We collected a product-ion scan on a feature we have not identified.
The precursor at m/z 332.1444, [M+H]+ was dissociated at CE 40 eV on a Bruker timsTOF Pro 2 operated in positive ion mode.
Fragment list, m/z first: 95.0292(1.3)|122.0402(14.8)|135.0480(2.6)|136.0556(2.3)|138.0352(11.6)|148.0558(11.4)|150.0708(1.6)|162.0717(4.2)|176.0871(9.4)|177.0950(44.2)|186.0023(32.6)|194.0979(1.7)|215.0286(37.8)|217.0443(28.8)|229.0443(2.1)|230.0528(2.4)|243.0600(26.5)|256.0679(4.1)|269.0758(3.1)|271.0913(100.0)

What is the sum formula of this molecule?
C14H22FN3O3S
Compound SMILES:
C1(NCCO)CCN(c2ccc(S(=O)(=O)NC)cc2F)CC1
